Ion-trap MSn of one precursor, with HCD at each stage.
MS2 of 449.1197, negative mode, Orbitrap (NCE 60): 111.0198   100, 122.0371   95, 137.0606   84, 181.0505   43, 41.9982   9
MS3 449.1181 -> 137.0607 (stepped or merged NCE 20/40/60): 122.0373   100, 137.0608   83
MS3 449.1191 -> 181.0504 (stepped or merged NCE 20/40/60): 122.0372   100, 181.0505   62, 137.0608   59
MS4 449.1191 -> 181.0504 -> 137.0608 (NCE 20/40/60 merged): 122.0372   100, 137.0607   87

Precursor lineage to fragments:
C20H21N2O10- -(C12H12N2O8)-> C8H9O2-
C20H21N2O10- -(C11H12N2O6)-> C9H9O4- -(CO2)-> C8H9O2-
What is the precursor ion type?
[M-H]-
Q: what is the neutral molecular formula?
C20H22N2O10
Assign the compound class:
Nucleosides, nucleotides, and analogues > Pyrimidine nucleosides
Compound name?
kipukasin B
Proposed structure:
COc1cc(O)cc(C)c1C(=O)OC1C(CO)OC(n2ccc(=O)[nH]c2=O)C1OC(C)=O
